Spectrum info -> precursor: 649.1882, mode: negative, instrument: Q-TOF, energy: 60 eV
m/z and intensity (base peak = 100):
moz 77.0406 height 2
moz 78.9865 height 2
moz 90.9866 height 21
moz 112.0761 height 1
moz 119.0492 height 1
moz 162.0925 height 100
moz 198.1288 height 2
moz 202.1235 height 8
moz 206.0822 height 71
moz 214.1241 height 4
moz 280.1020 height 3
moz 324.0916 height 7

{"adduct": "[2M-H]-", "neutral_mass": "325.0984", "precursor_ion": "C30H37N2O10S2-", "fragments": "206.0822 C11H12NO3-, 162.0925 C10H12NO-, 90.9866 C2H3O2S-", "formula": "C15H19NO5S", "rdbe": "7", "groups": "carboxylic acid, amide, benzene ring", "smiles": "C(=O)(O)c1cccc(C(=O)N(CCC)C2CCS(=O)(=O)C2)c1", "name": "3-[(1,1-dioxo-1lambda6-thiolan-3-yl)(propyl)carbamoyl]benzoic acid"}
